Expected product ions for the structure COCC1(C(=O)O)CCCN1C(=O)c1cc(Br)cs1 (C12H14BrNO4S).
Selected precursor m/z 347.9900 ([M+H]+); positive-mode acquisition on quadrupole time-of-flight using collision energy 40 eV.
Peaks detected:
strong (>30%): 188.901 [C5H2BrOS+]
medium (5-30%): 114.092 [C6H12NO+] 315.964 [C11H11BrNO3S+]
weak (<5%): 82.066 [C5H8N+] 160.906 [C4H2BrS+] 191.042 [C10H9NOS+]
